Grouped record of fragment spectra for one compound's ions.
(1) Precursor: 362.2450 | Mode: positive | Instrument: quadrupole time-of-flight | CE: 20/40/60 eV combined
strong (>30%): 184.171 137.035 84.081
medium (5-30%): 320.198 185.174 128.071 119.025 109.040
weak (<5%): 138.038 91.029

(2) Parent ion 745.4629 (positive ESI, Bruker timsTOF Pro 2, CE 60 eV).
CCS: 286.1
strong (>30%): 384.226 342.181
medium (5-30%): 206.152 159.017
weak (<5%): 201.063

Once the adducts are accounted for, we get 361.2377 from 362.2450 as [M+H]+, 361.2368 from 745.4629 as [2M+Na]+.
{"formula": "C20H31N3O3", "fragments": "from the [M+H]+ precursor, 320.198 C17H26N3O3+; 184.171 C11H22NO+; 137.035 C6H5N2O2+; 128.071 C6H10NO2+; 84.081 C5H10N+", "smiles": "N(C(=O)N1CCC(OCC2CCCC2)CC1)c1cccnc1OC(C)C", "name": "4-(cyclopentylmethoxy)-N-[2-(propan-2-yloxy)pyridin-3-yl]piperidine-1-carboxamide"}
